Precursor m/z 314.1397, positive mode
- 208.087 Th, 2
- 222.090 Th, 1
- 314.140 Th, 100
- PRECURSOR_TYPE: [M+H]+
- Candidate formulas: C15H20FNO5 (-0.4 ppm), C19H15N5 (-1.0 ppm), C11H19N7O2S (+1.1 ppm), C16H24FNS2 (-3.2 ppm); 18 CHNOPSFCl formulas within 5 ppm
- Provide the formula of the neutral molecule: C19H15N5
- Give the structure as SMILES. Cc1cc(NCc2ccccn2)n2c(nc3ccccc32)c1C#N
- Instrument: Orbitrap ID-X
- Collision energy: 20% (normalized)
